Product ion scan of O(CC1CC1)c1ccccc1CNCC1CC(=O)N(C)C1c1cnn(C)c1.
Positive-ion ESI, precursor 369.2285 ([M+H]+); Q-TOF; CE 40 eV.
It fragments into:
91.0543 82 C7H7+
105.0700 54 C8H9+
107.0494 70 C7H7O+
119.0495 76 C8H7O+
121.0649 10 C8H9O+
121.0765 6 C7H9N2+
128.0624 5 C10H8+
132.0578 9 C7H6N3+
133.0654 100 C9H9O+
146.0730 30 C8H8N3+
161.0966 36 C11H13O+
180.1136 22 C9H14N3O+
CCS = 191.8
